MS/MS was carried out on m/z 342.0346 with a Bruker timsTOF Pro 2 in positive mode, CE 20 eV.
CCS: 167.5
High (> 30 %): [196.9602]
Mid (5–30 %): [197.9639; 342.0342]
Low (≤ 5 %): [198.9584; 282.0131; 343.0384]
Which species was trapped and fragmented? [M+H]+
What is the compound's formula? C14H16BrNO4
Report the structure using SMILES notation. COC(=O)C1CN(C(=O)c2ccc(Br)c(C)c2)CCO1
